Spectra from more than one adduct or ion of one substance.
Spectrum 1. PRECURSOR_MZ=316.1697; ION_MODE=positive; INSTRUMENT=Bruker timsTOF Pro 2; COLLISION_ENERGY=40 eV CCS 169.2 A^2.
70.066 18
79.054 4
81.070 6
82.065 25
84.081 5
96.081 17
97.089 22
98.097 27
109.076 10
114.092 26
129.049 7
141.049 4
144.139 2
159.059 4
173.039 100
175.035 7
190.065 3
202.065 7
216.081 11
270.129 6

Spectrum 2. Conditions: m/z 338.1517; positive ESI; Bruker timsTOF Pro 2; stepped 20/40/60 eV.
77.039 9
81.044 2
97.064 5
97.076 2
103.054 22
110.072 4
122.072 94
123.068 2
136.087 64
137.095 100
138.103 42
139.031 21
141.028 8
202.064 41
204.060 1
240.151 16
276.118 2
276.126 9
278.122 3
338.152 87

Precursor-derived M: 315.1624 from 316.1697 as [M+H]+, 315.1625 from 338.1517 as [M+Na]+.
formula	C14H25N3O3S
fragments	from the [M+Na]+ precursor, 202.064 C7H12N3O2S+; 139.031 C4H8N2NaS+; 137.095 C7H14NaO+; 97.064 C6H9O+; 77.039 C6H5+
smiles	CCOCC1CCCN(S(=O)(=O)c2c[nH]c(C(C)C)n2)C1
